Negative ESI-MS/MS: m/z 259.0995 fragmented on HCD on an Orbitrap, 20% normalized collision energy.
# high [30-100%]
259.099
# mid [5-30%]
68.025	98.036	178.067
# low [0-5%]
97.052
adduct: [M-H]-
formula: C13H13FN4O
smiles: O=C(NCc1ncn[nH]1)C1CC1c1ccc(F)cc1
name: (1R,2R)-2-(4-fluorophenyl)-N-[(4H-1,2,4-triazol-3-yl)methyl]cyclopropane-1-carboxamide
